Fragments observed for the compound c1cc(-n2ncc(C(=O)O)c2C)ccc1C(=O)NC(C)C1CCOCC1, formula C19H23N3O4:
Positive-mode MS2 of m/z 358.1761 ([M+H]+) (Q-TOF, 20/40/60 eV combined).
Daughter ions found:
s [30-100%] | 229.061 [C12H9N2O3+] / 358.176 [C19H24N3O4+]
m [5-30%] | 118.053 / 155.061 [C10H7N2+] / 201.066 [C11H9N2O2+] / 246.088 [C12H12N3O3+]
w [0-5%] | 130.065 [C9H8N+] / 159.092 [C10H11N2+]
